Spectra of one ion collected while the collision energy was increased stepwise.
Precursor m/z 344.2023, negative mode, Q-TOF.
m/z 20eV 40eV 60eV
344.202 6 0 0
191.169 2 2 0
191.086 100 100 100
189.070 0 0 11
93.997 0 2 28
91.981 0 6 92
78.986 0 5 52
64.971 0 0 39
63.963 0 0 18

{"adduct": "[M-H]-", "fragments": "191.086 C7H15N2O2S-; 189.070 C7H13N2O2S-; 93.997 CH4NO2S-; 91.981 CH2NO2S-; 78.986 CH3O2S-; 64.971 HO2S-; 63.963 O2S-", "formula": "C16H31N3O3S", "name": "N-cyclooctyl-2-(methanesulfonamidomethyl)piperidine-1-carboxamide", "smiles": "CS(=O)(=O)NCC1CCCCN1C(=O)NC1CCCCCCC1"}
